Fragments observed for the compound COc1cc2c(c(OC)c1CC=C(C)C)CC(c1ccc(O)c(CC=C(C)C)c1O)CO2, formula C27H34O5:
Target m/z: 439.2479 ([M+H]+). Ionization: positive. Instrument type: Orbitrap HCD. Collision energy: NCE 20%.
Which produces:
s [> 30 %]: 167.070 [C9H11O3+] 191.107 [C12H15O2+] 235.133 [C14H19O3+] 315.123 [C18H19O5+] 371.185 [C22H27O5+] 383.185 [C23H27O5+]. m [5–30 %]: 179.070 [C10H11O3+] 327.123 [C19H19O5+].
